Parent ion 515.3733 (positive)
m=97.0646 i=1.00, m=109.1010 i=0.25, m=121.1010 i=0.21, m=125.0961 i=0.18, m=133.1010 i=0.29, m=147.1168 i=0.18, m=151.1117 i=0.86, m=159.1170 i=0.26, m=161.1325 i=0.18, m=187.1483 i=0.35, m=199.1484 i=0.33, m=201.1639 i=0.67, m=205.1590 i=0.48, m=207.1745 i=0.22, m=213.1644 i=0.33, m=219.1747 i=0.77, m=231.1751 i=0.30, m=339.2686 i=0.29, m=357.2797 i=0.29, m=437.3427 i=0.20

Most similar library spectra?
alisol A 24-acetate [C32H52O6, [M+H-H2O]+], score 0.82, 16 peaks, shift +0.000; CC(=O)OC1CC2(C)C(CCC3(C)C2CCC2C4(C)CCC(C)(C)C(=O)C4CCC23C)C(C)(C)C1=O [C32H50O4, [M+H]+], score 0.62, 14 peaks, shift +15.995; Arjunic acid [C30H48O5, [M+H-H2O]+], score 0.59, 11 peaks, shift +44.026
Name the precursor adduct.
[M+H]+
Give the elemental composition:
C32H50O5
Note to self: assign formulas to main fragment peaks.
219.1747 C15H23O+; 151.1117 C10H15O+; 97.0646 C6H9O+
Identify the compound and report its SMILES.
CC(=O)OC(CC(C)C1=C2CC(O)C3C4(C)CCC(=O)C(C)(C)C4CCC3(C)C2(C)CC1)C1OC1(C)C
Which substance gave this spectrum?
Alisol B 23-acetate
Reported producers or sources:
Alisma plantago-aquatica, Alisma lanceolatum
MS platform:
Orbitrap ID-X
Collision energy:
NCE 20
